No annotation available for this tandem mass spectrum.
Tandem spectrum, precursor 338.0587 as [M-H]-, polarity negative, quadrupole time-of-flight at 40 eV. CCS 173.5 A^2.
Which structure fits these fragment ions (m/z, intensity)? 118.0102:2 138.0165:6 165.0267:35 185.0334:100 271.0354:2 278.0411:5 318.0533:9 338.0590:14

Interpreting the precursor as [M-H]- gives M = 338.0587 + 1.0073, i.e. 339.0660 Da.
formula_candidates=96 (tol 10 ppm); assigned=C15H12F3N3OS; error=+1.9 ppm; rdbe=10
Explained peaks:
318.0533 C15H10F2N3OS-, loss of hydrogen fluoride (FH)
278.0411 C15H8N3OS-, loss of F3H3
138.0165 C7H2F2N-, loss of C8H9FN2OS
Structure: Cc1sc2nc(Cc3ccc(C(F)(F)F)cn3)[nH]c(=O)c2c1C (C15H12F3N3OS).
Heads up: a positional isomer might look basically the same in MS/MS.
